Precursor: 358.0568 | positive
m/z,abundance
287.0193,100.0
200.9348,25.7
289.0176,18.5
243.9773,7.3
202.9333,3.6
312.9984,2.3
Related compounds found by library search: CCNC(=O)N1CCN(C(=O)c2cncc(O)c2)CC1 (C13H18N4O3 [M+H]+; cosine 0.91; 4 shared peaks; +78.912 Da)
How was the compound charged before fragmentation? [M+H]+
Which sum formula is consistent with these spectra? C14H17BrFN3O2
Major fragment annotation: 287.0193 C11H13BrFN2O+; 243.9773 C9H8BrFNO+; 200.9348 C7H3BrFO+
How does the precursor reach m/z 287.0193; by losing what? C3H5NO
In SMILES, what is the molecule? CCNC(=O)N1CCN(C(=O)c2ccc(Br)c(F)c2)CC1
Which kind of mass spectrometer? Bruker timsTOF Pro 2
Collision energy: 20 eV
Collision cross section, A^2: 172.4
